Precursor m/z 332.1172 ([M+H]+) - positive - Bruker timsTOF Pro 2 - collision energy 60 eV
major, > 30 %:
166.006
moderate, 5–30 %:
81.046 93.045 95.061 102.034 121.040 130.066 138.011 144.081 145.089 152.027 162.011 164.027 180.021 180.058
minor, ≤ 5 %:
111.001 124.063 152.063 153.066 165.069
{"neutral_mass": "331.1088", "fragments": "166.006 C8H5ClNO+, 162.011 C9H5ClN+, 138.011 C7H5ClN+, 121.040 C6H5N2O+, 102.034 C7H4N+", "formula": "C17H18ClN3O2", "groups": "amide; benzene ring; imidazole; aryl chloride", "smiles": "O=C(c1cnc2n1CCOC2)N1CCCCc2cc(Cl)ccc21", "name": "7-chloro-1-{5H,6H,8H-imidazo[2,1-c][1,4]oxazine-3-carbonyl}-2,3,4,5-tetrahydro-1H-1-benzazepine"}
